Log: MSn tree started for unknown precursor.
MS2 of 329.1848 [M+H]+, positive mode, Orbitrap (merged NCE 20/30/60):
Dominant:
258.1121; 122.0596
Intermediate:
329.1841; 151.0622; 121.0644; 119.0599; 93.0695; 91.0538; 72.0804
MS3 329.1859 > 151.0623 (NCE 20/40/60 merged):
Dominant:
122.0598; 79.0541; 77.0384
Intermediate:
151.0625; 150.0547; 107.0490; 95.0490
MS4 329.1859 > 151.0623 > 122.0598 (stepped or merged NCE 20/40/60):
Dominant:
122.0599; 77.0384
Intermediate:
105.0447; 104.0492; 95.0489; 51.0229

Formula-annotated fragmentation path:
C19H25N2O3+ -(C11H16NO)-> C8H9NO2+ -(CHO)-> C7H8NO+
Based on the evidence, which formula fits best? C19H24N2O3. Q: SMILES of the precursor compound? Cc1ccc(OCC(=O)NCC(c2ccco2)N2CCCC2)cc1.
